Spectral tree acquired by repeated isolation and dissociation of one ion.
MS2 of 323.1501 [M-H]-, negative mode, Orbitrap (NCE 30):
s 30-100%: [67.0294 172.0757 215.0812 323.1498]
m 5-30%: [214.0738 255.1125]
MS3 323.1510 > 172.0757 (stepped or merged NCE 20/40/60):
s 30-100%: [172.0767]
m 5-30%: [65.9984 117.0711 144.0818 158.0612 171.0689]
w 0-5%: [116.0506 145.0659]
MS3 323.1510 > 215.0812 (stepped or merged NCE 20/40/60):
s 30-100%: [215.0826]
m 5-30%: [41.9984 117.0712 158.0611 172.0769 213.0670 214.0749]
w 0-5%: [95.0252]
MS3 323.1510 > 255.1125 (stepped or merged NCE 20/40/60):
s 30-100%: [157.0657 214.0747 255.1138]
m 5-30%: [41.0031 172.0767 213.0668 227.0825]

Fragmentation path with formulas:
C18H19N4O2- -(C6H8N2)-> C12H11N2O2-
C18H19N4O2- -(C3H4N2)-> C15H15N2O2-
formula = C18H20N4O2
smiles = Cc1ccc(-c2cc(CC(=O)NCCCn3ccnc3)no2)cc1
